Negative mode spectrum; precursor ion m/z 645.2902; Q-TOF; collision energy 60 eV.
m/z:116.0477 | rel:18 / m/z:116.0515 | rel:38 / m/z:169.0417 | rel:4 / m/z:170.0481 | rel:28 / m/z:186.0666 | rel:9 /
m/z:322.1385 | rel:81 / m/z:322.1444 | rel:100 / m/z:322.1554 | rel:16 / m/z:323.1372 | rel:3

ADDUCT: [2M-H]-
FORMULA: C16H17N7O
FRAGMENTS: 322.1444 C16H16N7O-, 186.0666 C10H8N3O-, 169.0417 C10H5N2O-
SMILES: O=C(c1ccnn1-c1ccccc1)N1CCCC(c2nnn[nH]2)C1
